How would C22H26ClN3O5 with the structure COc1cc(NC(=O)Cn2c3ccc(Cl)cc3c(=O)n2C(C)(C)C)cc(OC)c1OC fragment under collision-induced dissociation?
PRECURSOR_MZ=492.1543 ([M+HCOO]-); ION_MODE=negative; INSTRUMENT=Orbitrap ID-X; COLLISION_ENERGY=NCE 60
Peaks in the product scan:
up to 5%	179.0011
5 to 30%	223.0632; 316.0480; 167.0008; 44.9976
over 30%	165.9930
